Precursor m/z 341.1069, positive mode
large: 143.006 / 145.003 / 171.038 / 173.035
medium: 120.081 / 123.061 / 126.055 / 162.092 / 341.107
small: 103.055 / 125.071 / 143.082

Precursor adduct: [M+H]+
MolecularFormula: C16H18ClFN2O3
Top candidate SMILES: CC(C)(C(=O)NCCN1C(=O)CCC1=O)c1ccc(Cl)cc1F
Instrument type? Bruker timsTOF Pro 2
Energy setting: 20/40/60 eV combined
Collision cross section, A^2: 178.0
